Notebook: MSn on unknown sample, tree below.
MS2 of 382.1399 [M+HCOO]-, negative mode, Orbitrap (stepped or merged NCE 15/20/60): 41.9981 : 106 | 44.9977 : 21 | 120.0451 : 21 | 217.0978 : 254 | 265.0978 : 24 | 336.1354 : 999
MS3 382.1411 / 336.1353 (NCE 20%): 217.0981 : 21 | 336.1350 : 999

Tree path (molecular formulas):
C20H20N3O5-, minus CH2O2 gives C19H18N3O3-
1. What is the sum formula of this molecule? C19H19N3O3
2. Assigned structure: O=C1CCN(C(=O)c2ccc(C(=O)Nc3ccccc3)cc2)CCN1
